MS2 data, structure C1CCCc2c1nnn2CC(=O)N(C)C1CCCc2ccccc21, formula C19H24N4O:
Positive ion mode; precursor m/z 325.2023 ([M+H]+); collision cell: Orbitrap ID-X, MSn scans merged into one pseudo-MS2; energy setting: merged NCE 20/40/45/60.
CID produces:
peak_mz: 44.0494,65.0385,72.0442,91.0541,124.0868,128.0619,131.0854,136.0868,143.0854,174.1279,195.1240,325.2020
norm. int.: 85,90,247,355,222,140,810,120,179,119,179,999
annotation: C2H6N+,C5H5+,C3H6NO+,C7H7+,C6H10N3+,C10H8+,C10H11+,C7H10N3+,C11H11+,C12H16N+,C9H15N4O+,C19H25N4O+
